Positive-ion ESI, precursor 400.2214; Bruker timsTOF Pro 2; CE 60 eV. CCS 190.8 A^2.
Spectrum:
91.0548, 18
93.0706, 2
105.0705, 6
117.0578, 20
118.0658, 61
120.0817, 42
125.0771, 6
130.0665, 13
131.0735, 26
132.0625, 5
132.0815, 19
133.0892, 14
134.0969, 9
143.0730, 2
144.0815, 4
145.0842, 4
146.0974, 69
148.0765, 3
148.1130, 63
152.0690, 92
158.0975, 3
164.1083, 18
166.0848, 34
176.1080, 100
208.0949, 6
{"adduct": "[M+H]+", "formula": "C20H28F3N3O2", "smiles": "CC1(C)CN(C(=O)NCc2ccccc2N2CCOCC2)CCC1C(F)(F)F"}
